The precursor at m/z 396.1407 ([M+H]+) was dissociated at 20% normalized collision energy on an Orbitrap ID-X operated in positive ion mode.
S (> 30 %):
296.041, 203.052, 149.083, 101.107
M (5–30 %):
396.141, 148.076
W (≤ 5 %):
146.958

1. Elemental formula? C18H25N3O3S2
2. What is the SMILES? COc1ccc(C(CNS(=O)(=O)c2cccs2)N2CCN(C)CC2)cc1
